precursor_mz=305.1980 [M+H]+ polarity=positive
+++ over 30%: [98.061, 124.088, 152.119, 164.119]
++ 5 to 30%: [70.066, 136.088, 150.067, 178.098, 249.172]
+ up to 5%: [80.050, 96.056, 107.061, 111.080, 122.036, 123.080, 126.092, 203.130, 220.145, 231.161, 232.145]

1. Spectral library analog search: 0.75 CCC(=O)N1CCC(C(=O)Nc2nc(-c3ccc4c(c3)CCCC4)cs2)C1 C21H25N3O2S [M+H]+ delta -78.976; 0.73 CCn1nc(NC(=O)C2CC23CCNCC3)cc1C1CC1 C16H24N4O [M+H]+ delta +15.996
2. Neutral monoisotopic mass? 304.1899
3. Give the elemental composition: C16H24N4O2
4. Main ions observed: 249.172 C13H21N4O+, 178.098 C9H12N3O+, 164.119 C9H14N3+, 152.119 C8H14N3+, 150.067 C7H8N3O+, 136.088 C7H10N3+, 124.088 C6H10N3+, 98.061 C5H8NO+
5. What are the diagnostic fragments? 70.066 = pyrrolinium (proline/pyrrolidine immonium)
6. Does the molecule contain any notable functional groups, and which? amide; pyrrolidine; pyrazole
7. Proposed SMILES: CCC(=O)N1CCC(C(=O)Nc2cc(C3CC3)n(CC)n2)C1
8. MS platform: Bruker timsTOF Pro 2
9. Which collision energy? 40 eV
10. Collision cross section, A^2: 174.9
